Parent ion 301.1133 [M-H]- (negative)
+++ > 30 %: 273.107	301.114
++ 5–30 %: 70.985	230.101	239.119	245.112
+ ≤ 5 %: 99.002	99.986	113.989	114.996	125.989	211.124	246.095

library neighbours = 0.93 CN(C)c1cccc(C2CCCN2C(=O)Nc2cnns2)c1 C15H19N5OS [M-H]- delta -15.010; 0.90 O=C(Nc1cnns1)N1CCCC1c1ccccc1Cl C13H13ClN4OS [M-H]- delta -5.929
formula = C15H18N4OS
smiles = c1nnsc1NC(=O)N1CCCC1c1cc(C)ccc1C
instrument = Bruker timsTOF Pro 2
collision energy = 20 eV
ccs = 176.9
